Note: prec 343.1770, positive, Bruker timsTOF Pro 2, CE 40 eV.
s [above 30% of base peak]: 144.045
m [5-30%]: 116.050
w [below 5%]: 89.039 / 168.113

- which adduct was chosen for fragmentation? [M+H]+
- Give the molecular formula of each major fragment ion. 144.045 C9H6NO+, 116.050 C8H6N+
- m/z 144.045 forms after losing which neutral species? C9H17N3O2
- What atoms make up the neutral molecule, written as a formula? C18H22N4O3
- RDB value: 10
- functional_groups: amide; methoxy; urea; benzene ring; indole; piperidine
- Best-matching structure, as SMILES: COCCN1C(=O)NC2CN(C(=O)c3cccc4cc[nH]c34)CCC21
- What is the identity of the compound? (3aR,7aS)-5-(1H-indole-7-carbonyl)-1-(2-methoxyethyl)-octahydro-1H-imidazo[4,5-c]pyridin-2-one
